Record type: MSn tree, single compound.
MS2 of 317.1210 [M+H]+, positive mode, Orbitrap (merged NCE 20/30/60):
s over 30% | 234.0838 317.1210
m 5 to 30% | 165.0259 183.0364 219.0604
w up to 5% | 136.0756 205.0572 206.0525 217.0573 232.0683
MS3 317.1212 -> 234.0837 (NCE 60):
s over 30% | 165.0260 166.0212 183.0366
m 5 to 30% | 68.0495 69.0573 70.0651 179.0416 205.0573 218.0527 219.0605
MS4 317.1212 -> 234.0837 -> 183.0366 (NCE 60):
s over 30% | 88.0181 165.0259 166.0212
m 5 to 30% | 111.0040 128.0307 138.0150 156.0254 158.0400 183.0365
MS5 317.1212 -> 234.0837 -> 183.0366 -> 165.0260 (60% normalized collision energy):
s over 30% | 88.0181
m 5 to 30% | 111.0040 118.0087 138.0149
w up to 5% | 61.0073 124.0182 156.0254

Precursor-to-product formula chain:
C16H15F2N4O+ -(C4H5NO)-> C12H10F2N3+ -(CH6FN)-> C11H4FN2+
What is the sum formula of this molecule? C16H14F2N4O. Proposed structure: c1(C)cc(C2CCCN2c2cnc3cc(F)c(F)cc3n2)no1.
